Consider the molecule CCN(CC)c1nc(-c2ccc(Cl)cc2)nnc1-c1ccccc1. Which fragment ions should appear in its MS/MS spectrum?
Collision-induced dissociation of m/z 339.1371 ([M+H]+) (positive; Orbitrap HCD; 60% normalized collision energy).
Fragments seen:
43.0290 (0.358), 71.0601 (0.416), 72.0805 (0.178) C4H10N+, 99.0914 (0.276), 104.0492 (0.445), 119.0601 (0.126), 138.0102 (1.000), 153.0211 (0.101), 233.0947 (0.109) C15H11N3+, 256.0634 (0.667), 268.0637 (0.115) C15H11ClN3+, 283.0745 (0.120) C15H12ClN4+, 309.0902 (0.074) C17H14ClN4+, 311.1059 (0.315) C17H16ClN4+, 323.1057 (0.104) C18H16ClN4+, 339.1365 (0.132) C19H20ClN4+
